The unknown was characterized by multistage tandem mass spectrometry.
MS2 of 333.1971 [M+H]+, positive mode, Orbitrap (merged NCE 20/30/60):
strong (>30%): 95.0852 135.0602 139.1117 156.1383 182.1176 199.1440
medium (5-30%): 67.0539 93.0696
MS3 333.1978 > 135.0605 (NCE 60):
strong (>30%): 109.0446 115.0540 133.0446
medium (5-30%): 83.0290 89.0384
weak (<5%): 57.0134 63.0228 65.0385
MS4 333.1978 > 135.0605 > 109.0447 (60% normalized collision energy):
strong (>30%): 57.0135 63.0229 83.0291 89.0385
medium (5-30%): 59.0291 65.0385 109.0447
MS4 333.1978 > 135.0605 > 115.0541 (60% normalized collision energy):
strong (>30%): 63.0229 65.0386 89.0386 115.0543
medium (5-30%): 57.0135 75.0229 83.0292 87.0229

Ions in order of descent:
C19H26FN2O2+ -(C10H18N2O2)-> C9H8F+ -(C2H2)-> C7H6F+
C19H26FN2O2+ -(C10H18N2O2)-> C9H8F+ -(FH)-> C9H7+
1. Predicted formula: C19H25FN2O2
2. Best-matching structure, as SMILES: O=C(NC1CCc2c(F)cccc21)NC1CCCC12CCOCC2
